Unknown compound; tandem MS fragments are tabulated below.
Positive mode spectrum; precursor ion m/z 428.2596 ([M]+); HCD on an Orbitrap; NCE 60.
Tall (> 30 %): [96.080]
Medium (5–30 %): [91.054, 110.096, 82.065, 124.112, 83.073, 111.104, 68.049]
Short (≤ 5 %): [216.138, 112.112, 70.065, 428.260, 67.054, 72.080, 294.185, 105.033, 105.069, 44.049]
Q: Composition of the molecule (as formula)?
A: C29H34NO2+
Q: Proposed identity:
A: Umeclidinium
Q: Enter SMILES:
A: OC(c1ccccc1)(c1ccccc1)C12CC[N+](CCOCc3ccccc3)(CC1)CC2
